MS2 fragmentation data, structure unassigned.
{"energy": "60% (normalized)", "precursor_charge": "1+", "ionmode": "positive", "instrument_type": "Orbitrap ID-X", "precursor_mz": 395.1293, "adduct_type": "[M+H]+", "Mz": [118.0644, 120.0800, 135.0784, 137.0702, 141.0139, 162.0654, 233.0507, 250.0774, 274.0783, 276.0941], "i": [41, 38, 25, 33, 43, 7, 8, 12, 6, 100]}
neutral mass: 394.1241
precursor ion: C21H17F2N4O2+
fragments: 276.0941 C14H12F2N3O+, 274.0783 C14H10F2N3O+, 250.0774 C15H9FN3+, 162.0654 C8H8N3O+, 135.0784 C7H9N3+, 120.0800 C8H10N+, 118.0644 C8H8N+
formula: C21H16F2N4O2
rdbe: 15
groups: amide; urea; benzene ring; pyridine; aryl fluoride
name: 3,5-DIFLUORO-N-[6-(2-OXO-3-PHENYLIMIDAZOLIDIN-1-YL)PYRIDIN-3-YL]BENZAMIDE
smiles: c1cccc(N2CCN(c3ccc(NC(=O)c4cc(F)cc(F)c4)cn3)C2=O)c1
